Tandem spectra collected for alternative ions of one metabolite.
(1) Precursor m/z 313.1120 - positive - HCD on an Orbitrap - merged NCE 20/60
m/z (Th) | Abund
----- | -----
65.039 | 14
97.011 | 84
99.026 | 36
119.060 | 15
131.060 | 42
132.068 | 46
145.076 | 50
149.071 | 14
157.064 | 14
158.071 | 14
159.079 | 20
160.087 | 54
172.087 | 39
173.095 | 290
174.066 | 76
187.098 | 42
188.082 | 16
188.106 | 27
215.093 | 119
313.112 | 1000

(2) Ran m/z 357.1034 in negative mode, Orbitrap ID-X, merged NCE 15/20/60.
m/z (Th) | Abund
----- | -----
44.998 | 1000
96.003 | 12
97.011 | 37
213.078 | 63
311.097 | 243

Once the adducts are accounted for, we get 312.1047 from 313.1120 as [M+H]+; 312.1052 from 357.1034 as [M+HCOO]-.
FORMULA: C16H16N4OS
FRAGMENTS: from the [M+H]+ precursor, 215.093 C11H11N4O+; 187.098 C10H11N4+; 160.087 C9H10N3+; 132.068 C8H8N2+; 97.011 C5H5S+
SMILES: Cn1cc(-c2cc(CNC(=O)Cc3cccs3)ccn2)cn1
